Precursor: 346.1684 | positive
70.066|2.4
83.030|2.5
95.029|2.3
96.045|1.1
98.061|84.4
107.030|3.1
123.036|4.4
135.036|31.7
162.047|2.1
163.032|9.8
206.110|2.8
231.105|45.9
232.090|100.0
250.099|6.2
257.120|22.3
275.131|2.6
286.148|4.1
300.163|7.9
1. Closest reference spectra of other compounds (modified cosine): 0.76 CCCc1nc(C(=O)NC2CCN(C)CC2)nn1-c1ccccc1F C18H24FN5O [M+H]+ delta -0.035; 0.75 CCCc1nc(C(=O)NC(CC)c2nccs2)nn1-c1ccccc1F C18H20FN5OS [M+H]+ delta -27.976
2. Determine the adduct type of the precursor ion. [M+H]+
3. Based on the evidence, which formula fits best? C17H20FN5O2
4. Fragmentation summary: 300.163 C16H19FN5+, 257.120 C14H14FN4+, 232.090 C12H11FN3O+, 231.105 C12H12FN4+, 98.061 C5H8NO+
5. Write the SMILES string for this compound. CC(C)c1nc(C(=O)NC2CCN(C)C2=O)nn1-c1ccccc1F
6. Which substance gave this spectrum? 1-(2-fluorophenyl)-N-(1-methyl-2-oxopyrrolidin-3-yl)-5-(propan-2-yl)-1H-1,2,4-triazole-3-carboxamide
7. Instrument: Bruker timsTOF Pro 2
8. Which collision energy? 40 eV
9. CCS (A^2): 185.8
